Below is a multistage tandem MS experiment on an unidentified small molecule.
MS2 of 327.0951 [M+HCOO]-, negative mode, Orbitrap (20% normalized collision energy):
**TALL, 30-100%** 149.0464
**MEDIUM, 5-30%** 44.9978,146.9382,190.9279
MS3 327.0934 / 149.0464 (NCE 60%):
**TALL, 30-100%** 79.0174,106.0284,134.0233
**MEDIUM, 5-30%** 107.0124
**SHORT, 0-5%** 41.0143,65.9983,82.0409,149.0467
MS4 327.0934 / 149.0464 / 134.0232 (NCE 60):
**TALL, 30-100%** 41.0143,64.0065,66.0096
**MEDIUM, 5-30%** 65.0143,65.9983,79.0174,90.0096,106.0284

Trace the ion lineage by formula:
C12H15N4O7-, minus C6H10O6 gives C6H5N4O-, minus CH3 gives C5H2N4O-
{"formula": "C11H14N4O5", "name": "1-Methylinosine", "smiles": "Cn1cnc2c(ncn2C2OC(CO)C(O)C2O)c1=O"}
